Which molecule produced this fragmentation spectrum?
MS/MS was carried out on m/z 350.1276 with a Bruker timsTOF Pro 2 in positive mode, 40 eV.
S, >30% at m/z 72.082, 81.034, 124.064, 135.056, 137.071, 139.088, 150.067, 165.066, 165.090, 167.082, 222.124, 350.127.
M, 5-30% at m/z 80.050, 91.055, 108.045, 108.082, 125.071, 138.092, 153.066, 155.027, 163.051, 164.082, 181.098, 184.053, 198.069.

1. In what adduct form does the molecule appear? [M+H]+
2. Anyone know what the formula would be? C17H20ClN3O3
3. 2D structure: Cc1nnc(C23COCC2CN(CCOc2ccccc2Cl)C3)o1
